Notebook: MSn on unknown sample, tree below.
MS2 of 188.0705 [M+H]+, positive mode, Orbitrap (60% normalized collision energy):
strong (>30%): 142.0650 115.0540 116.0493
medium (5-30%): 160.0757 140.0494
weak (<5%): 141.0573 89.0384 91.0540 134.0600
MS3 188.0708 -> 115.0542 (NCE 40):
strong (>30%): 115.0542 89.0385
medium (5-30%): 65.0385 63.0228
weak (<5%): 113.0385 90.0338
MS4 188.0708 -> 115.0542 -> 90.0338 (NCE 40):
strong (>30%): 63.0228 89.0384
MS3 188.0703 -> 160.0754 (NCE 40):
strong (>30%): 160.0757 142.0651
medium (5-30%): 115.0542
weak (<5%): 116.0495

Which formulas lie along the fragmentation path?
C11H10NO2+ -(CO)-> C10H10NO+
What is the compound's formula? C11H9NO2
Proposed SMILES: Cc1ccc2nc(C(=O)O)ccc2c1
Compound: 6-methylquinoline-2-carboxylic acid
